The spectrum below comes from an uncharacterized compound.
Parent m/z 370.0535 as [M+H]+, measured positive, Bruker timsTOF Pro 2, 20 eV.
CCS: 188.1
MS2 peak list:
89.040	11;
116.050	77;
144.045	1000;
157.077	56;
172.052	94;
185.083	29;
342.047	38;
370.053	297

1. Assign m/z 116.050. C8H6N+
2. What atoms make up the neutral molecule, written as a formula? C17H12ClN5OS
3. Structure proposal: CN(C(=O)c1cccc(-n2ccnn2)c1)c1nc2ccc(Cl)cc2s1
